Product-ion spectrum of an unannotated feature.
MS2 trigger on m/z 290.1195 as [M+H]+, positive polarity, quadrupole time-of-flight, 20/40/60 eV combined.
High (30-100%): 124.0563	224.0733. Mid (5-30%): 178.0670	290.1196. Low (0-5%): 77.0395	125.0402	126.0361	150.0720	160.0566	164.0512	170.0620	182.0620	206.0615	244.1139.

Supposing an [M+H]+ ion, M works out to 290.1195 - 1.0073 = 289.1122 Da.
Taking C16H16FNO3 from the 30 candidates at 10 ppm (+2.8 ppm error, RDBE 9).
Fragment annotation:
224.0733 C11H11FNO3+, loss of C5H6
182.0620 C9H9FNO2+, loss of C7H8O
178.0670 C10H9FNO+, loss of C6H8O2
124.0563 C7H7FN+, loss of C9H10O3
Pieces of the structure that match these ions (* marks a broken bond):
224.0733 *CC(*)C(=O)Nc1ccc(CC(=O)O)c(F)c1
182.0620 *C(=O)Cc1ccc(NC(*)=O)cc1F
124.0563 *Cc1ccc(N*)cc1F
On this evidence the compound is 2-(4-{bicyclo[2.2.1]hept-5-ene-2-amido}-2-fluorophenyl)acetic acid (C16H16FNO3), SMILES C(=O)(O)Cc1ccc(NC(=O)C2CC3C=CC2C3)cc1F.
